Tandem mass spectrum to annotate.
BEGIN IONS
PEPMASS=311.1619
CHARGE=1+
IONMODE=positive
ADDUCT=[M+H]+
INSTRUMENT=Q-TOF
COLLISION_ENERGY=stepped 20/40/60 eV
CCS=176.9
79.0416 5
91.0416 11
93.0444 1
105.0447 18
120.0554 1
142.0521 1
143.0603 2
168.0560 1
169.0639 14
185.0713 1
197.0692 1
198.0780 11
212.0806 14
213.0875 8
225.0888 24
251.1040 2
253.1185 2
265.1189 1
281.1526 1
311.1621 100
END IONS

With [M+H]+ as the ion type, we get M = 311.1619 - 1.0073 = 310.1546.
Q: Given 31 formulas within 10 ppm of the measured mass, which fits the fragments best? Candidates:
C16H18N6O +1.3 ppm, 100%
C14H23N4O2P -4.0 ppm, 85%
C15H22N2O5 +5.6 ppm, 83%
C16H18N6O (+1.3 ppm, RDBE 11) gives the best fit to the product ions.
Formulas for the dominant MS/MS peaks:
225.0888 C11H9N6+, loss of C5H10O
213.0875 C10H9N6+, loss of C6H10O
198.0780 C10H8N5+, loss of C6H11NO
79.0416 C5H5N+, loss of C11H14N5O
The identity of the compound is OCC(CNc1ccc2nnc(-c3ccncc3)n2n1)C1CC1, formula C16H18N6O.
